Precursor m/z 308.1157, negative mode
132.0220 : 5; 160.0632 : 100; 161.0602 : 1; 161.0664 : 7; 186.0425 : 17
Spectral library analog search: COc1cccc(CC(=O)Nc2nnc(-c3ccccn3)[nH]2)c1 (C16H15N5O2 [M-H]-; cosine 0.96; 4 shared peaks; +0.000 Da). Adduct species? [M-H]-. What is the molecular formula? C16H15N5O2. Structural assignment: COc1ccc(CC(=O)Nc2nnc(-c3ccccn3)[nH]2)cc1. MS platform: Bruker timsTOF Pro 2. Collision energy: 40 eV. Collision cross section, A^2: 177.2.
